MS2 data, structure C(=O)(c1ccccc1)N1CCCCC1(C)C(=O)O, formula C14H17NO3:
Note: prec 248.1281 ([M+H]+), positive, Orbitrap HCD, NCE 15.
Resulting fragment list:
98.096 = 100%
105.033 = 88%
202.123 = 29%
230.118 = 11%
248.128 = 31%
